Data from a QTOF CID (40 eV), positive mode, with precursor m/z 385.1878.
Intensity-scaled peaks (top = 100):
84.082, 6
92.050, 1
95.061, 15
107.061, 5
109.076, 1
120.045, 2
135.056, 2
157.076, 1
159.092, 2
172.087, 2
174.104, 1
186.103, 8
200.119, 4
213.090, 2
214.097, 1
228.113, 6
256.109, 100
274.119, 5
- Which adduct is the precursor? [M+H]+
- What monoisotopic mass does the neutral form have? 384.1798
- PRECURSOR_FORMULA: C20H25N4O4+
- Fragment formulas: 256.109 C14H14N3O2+; 228.113 C13H14N3O+; 186.103 C11H12N3+; 95.061 C5H7N2+; 84.082 C5H10N+
- Composition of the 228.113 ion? C13H14N3O+
- Loss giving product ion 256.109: C6H11NO2
- Which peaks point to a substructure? 84.082 = tetrahydropyridinium (piperidine type)
- Which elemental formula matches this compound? C20H24N4O4
- Rings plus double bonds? 11
- Functional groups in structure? carboxylic acid, amide, benzene ring, piperidine, pyrazole
- Which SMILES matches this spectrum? Cn1cc(CCC(=O)Nc2cccc(C(=O)N3CCCCC3C(=O)O)c2)cn1
- Name: 1-{3-[3-(1-methyl-1H-pyrazol-4-yl)propanamido]benzoyl}piperidine-2-carboxylic acid
